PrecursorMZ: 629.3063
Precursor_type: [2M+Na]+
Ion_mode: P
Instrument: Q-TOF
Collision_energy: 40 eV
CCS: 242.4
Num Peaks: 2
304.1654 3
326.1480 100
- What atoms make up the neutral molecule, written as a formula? C16H21N3O3
- Proposed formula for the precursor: C32H42N6NaO6+
